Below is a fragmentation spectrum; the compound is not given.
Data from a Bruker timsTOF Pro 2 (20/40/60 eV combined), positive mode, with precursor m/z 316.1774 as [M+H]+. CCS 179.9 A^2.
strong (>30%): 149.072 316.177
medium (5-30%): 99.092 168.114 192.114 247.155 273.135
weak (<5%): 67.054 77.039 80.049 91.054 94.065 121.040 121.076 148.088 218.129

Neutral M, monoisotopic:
315.1695
What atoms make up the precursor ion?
C16H22N5O2+
Calculated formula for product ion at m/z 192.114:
C10H14N3O+
Single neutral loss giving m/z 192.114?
C6H8N2O
Formula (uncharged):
C16H21N5O2
Ring/double-bond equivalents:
9
Structure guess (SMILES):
O=C(c1[nH]nc2c1CCCC2)N1CCN(Cc2ccon2)CC1
